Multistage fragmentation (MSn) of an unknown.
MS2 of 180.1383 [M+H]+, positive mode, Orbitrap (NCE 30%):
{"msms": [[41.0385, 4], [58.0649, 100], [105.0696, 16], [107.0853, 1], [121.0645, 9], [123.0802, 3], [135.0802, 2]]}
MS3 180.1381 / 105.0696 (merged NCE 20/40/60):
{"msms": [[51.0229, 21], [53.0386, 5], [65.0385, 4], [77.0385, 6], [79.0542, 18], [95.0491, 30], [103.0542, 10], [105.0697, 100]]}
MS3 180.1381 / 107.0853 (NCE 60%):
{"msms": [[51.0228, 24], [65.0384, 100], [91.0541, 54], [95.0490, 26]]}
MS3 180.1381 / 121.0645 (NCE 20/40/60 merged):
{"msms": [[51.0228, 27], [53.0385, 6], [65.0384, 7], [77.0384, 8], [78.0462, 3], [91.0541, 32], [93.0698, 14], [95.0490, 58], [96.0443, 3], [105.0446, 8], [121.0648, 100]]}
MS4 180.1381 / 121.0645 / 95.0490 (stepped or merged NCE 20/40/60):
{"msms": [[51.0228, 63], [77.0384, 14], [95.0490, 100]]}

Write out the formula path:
C11H18NO+, minus C3H9NO gives C8H9+
C11H18NO+, minus C3H7NO gives C8H11+
C11H18NO+, minus C3H9N gives C8H9O+, minus C2H2 gives C6H7O+
{"formula": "C11H17NO", "smiles": "Cc1cccc(C)c1OCC(C)N", "name": "Mexiletine"}
